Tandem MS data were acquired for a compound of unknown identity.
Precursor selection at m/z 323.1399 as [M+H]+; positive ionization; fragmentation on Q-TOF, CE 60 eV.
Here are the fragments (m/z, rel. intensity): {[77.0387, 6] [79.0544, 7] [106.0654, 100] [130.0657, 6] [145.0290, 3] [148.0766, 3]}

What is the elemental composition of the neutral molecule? C19H18N2O3. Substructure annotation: amide, benzene ring, furan. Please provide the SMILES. CC(=O)Nc1ccccc1CN(C)C(=O)c1cc2ccccc2o1.
